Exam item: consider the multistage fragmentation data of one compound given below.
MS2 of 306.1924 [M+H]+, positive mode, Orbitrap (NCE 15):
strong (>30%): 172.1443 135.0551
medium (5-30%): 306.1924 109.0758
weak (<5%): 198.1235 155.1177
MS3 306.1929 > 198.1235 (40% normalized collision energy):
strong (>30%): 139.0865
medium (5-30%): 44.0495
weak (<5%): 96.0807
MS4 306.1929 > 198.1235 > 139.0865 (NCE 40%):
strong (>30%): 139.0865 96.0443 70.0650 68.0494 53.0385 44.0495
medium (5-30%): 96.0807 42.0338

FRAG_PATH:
C15H24N5O2+ -(C6H8N2)-> C9H16N3O2+ -(C2H5NO)-> C7H11N2O+
- Molecular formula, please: C15H23N5O2
- Structure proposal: Cc1cc(NC(=O)NC2CCN(CC(=O)NC)CC2)ccn1
